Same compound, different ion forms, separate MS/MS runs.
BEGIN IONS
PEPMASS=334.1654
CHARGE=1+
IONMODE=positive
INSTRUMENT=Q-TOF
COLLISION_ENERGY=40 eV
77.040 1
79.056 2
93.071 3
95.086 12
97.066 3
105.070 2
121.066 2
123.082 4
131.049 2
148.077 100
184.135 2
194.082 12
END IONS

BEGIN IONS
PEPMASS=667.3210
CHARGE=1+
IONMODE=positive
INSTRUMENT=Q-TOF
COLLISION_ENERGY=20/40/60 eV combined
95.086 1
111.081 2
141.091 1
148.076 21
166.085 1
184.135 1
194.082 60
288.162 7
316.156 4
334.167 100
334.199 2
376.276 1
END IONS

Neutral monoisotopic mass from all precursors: 333.1581 from 334.1654 as [M+H]+; 333.1569 from 667.3210 as [2M+H]+.
{"formula": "C18H23NO5", "fragments": "from the [M+H]+ precursor, 194.082 C10H12NO3+, 148.077 C9H10NO+, 123.082 C8H11O+, 95.086 C7H11+, 93.071 C7H9+", "smiles": "O=C(O)C1c2ccccc2OCCN1C(=O)CCC1CCOCC1", "name": "4-[3-(oxan-4-yl)propanoyl]-2,3,4,5-tetrahydro-1,4-benzoxazepine-5-carboxylic acid"}
